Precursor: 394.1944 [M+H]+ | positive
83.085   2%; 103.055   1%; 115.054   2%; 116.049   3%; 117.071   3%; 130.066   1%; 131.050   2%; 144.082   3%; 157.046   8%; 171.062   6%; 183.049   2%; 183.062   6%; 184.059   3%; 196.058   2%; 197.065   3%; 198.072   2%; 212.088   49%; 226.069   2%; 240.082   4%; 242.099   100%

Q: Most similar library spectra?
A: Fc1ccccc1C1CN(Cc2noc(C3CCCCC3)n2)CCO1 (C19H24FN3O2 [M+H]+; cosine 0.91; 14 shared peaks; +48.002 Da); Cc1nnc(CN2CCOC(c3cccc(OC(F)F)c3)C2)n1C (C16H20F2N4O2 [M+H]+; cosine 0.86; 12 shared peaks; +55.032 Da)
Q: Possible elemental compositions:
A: C20H25F2N3O3 (+1.8 ppm), C12H24FN9O5 (-3.4 ppm), C13H28FN9S2 (-5.6 ppm), C12H26F3N5O6 (+9.2 ppm); 80 CHNOPSFCl formulas within 10 ppm
Q: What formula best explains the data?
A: C20H25F2N3O3
Q: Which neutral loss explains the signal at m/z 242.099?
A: C8H12N2O
Q: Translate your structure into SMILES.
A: FC(F)Oc1cccc(C2CN(Cc3noc(C4CCCCC4)n3)CCO2)c1
Q: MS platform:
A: Bruker timsTOF Pro 2
Q: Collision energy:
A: 40 eV
Q: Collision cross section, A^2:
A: 191.8
